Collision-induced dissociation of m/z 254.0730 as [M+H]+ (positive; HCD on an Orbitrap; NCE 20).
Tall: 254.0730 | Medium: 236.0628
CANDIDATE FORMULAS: C8H16ClN3O2S (+2.2 ppm), C11H9F2N3O2 (-2.2 ppm), C6H15N5O2S2 (-3.9 ppm); 10 CHNOPSFCl formulas within 5 ppm
FORMULA: C11H9F2N3O2
FRAGMENTS: 236.0628 C11H8F2N3O+
SMILES: O=C(O)c1cnn2c(C(F)F)cc(C3CC3)nc12
NAME: 5-cyclopropyl-7-(difluoromethyl)pyrazolo[1,5-a]pyrimidine-3-carboxylic acid
